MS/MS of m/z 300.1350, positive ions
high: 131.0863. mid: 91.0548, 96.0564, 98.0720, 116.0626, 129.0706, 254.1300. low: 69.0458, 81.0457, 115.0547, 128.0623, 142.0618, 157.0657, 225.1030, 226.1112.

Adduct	[M+H]+
Neutral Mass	299.1270
Formula	C16H17N3O3
Fragments	254.1300 C15H16N3O+, 142.0618 C5H8N3O2+, 131.0863 C10H11+, 129.0706 C10H9+, 116.0626 C9H8+, 98.0720 C4H8N3+, 96.0564 C4H6N3+, 91.0548 C7H7+
Smiles	OC(=O)Cn1cc(NC(=O)Cc2ccc3c(c2)CCC3)cn1
Name	2-{4-[2-(2,3-dihydro-1H-inden-5-yl)acetamido]-1H-pyrazol-1-yl}acetic acid
Instrument	Bruker timsTOF Pro 2
Collision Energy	40 eV
Ccs	180.9
